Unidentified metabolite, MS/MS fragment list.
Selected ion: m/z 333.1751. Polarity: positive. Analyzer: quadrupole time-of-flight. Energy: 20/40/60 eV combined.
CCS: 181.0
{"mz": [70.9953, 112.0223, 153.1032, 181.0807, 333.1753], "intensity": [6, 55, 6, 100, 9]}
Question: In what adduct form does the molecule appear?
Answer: [M+H]+
Question: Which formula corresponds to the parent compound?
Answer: C17H24N4OS
Question: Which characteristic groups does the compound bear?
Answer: tertiary amine, pyridine, pyrrolidine, thiazole
Question: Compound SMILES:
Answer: Cc1nc(CN2CCC(Oc3ccnc(CN(C)C)c3)C2)cs1
